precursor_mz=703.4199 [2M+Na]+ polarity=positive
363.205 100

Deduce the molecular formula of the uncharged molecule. C21H28N2O2
Which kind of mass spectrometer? Bruker timsTOF Pro 2
Energy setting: stepped 20/40/60 eV
Collision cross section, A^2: 262.0
